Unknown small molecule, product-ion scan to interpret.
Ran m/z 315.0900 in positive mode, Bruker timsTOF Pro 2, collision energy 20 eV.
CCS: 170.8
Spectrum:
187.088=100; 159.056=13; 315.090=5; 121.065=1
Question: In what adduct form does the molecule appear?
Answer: [M+H]+
Question: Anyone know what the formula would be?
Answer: C17H15ClN2O2
Question: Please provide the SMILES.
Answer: C(COc1ccc(Cl)cc1)Cn1ncc2ccccc2c1=O
Question: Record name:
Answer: 2-[3-(4-chlorophenoxy)propyl]-1,2-dihydrophthalazin-1-one
